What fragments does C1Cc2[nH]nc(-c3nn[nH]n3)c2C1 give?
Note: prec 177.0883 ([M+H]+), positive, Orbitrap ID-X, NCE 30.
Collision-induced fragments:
| m/z | rel. int. |
|---|---|
| 149.0823 | 100 |
| 121.0508 | 23 |
| 80.0493 | 16 |
| 122.0712 | 8 |
| 86.0034 | 8 |
| 107.0603 | 7 |
| 53.0385 | 6 |
| 82.0649 | 5 |
| 108.0555 | 4 |
| 82.0524 | 4 |
| 67.0541 | 4 |
